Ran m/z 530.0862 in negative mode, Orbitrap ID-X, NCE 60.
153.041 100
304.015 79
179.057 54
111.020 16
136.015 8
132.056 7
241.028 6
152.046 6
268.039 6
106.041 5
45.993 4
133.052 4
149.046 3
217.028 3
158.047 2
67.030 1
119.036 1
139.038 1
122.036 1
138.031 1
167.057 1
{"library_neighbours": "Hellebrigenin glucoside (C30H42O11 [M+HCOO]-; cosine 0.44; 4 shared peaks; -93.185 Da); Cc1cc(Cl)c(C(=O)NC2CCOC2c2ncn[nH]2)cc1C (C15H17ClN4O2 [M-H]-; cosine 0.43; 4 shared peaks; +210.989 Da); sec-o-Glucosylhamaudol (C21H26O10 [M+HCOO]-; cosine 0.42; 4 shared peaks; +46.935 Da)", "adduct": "[M+HCOO]-", "formula": "C20H17Cl2N9O2", "fragments": "132.056 C7H6N3-, 106.041 C5H4N3-, 45.993 NO2-", "class": "Diazines / Pyrimidines and pyrimidine derivatives", "groups": "nitro, benzene ring, pyridine, imidazole, pyrimidine, aryl chloride", "smiles": "Nc1nc(NCCNc2ncc(-n3ccnc3)c(-c3ccc(Cl)cc3Cl)n2)ccc1[N+](=O)[O-]"}
